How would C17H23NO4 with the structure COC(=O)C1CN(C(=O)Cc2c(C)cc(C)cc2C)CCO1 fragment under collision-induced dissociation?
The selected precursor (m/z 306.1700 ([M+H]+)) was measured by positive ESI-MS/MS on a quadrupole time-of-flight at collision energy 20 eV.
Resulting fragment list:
**>30%** 133.102	146.082	306.170
**5-30%** 86.060
**<5%** 246.150
Ion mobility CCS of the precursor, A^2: 170.1
